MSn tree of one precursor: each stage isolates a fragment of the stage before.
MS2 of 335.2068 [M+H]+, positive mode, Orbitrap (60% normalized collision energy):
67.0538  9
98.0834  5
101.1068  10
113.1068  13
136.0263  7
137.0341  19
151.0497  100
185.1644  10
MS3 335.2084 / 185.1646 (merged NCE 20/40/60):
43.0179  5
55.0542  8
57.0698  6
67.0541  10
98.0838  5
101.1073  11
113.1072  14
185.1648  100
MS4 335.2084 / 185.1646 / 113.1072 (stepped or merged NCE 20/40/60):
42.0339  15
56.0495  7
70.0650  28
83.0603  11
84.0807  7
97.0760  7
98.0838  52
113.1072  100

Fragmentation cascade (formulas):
C17H27N4O3+, minus C7H6N2O2 gives C10H21N2O+, minus C4H8O gives C6H13N2+
formula: C17H26N4O3
smiles: C1COCCC1N1CCN(C(=O)Nc2ccnc(OC)c2)C(C)C1
